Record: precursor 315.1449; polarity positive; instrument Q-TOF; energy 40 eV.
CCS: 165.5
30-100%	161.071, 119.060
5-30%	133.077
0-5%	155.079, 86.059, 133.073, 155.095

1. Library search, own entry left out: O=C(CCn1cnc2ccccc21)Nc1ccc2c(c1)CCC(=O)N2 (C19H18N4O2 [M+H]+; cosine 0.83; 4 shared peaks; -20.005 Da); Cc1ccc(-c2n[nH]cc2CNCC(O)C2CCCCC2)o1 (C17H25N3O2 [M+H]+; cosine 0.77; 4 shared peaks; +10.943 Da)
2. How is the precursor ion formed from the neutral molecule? [M+H-H2O]+
3. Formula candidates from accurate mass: C16H20N4O4 (-0.8 ppm), C15H28Cl2F2O (-1.0 ppm), C11H23F3N4O2S (-3.6 ppm), C14H25FN4S2 (-6.9 ppm), C12H16N10O2 (+7.3 ppm); 49 CHNOPSFCl formulas within 10 ppm
4. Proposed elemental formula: C16H20N4O4
5. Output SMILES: N1(C(C)=O)CCOCC1C(=O)NCCn1c(=O)[nH]c2ccccc21
